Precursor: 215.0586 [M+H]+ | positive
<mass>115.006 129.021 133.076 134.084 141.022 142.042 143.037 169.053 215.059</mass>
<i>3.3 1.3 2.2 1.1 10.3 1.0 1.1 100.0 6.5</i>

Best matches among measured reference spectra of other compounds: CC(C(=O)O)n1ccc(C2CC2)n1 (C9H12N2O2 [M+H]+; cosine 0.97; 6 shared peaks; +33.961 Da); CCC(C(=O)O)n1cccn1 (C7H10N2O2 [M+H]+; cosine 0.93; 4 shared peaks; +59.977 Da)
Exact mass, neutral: 214.0509
Best-fit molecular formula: C9H11ClN2O2
Can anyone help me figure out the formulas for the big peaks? 169.053 C8H10ClN2+; 141.022 C6H6ClN2+; 115.006 C4H4ClN2+
Resolved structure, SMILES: CC(C(=O)O)n1cc(Cl)c(C2CC2)n1
Instrument: Orbitrap ID-X
CE: NCE 30
